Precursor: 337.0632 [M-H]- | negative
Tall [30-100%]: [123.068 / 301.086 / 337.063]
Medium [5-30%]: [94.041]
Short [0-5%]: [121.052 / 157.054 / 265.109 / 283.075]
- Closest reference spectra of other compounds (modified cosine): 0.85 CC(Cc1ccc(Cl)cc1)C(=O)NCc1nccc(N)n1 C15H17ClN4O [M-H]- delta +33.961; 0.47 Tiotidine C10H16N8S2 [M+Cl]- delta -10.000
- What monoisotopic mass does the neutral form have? 338.0701
- Anyone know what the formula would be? C15H16Cl2N4O
- Which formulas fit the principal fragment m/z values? 301.086 C15H14ClN4O-, 283.075 C15H12ClN4-, 123.068 C5H7N4-, 94.041 C4H4N3-
- Anyone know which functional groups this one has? amide, benzene ring, pyrimidine, aryl chloride
- Which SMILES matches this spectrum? CC(Cc1ccc(Cl)cc1Cl)C(=O)NCc1nccc(N)n1
- Instrument: Bruker timsTOF Pro 2
- Which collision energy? stepped 20/40/60 eV
- CCS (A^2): 176.4
